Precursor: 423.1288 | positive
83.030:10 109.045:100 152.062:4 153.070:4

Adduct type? [M+H]+
Possible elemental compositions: C22H19FN4O2S (+0.6 ppm), C16H19ClN8O4 (-0.6 ppm), C18H21F3O8 (+6.3 ppm); 229 CHNOPSFCl formulas within 10 ppm
So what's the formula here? C22H19FN4O2S
What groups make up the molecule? sulfonamide; benzene ring; aryl fluoride
Which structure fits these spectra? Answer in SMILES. c1cc(-c2ccccc2)cc(S(=O)(=O)Nc2nnn(Cc3cccc(F)c3)c2C)c1
Instrument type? Bruker timsTOF Pro 2
Collision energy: 60 eV
Collision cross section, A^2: 199.8
